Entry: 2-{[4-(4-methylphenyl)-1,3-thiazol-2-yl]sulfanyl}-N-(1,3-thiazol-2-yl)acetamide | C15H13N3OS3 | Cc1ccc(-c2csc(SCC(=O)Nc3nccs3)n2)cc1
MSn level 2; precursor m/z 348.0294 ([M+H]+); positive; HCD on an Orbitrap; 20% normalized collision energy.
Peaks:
(248.0198; 999) = C12H10NOS2+
(220.0250; 58) = C11H10NS2+
(101.0166; 63) = C3H5N2S+
